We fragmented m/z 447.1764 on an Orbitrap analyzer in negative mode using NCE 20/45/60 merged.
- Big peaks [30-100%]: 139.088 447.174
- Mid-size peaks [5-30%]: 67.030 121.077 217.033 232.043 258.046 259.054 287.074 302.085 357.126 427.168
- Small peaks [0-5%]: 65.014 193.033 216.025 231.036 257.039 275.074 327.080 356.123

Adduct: [M-H]-
Formula: C21H23F3N6O2
Name: Tanzisertib
Smiles: OC1CCC(Nc2ncc3nc(Nc4c(F)cc(F)cc4F)n(C4CCOC4)c3n2)CC1
